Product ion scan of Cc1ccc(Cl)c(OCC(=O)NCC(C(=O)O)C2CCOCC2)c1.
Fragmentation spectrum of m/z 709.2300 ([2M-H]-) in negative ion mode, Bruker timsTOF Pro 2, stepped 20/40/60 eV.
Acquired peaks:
#,MZ,height,annotation
1,354.1112,1.000,C17H21ClNO5-
2,198.0328,0.145,C9H9ClNO2-
3,141.0107,0.040,C7H6ClO-
4,140.0274,0.099,C7H7ClN-
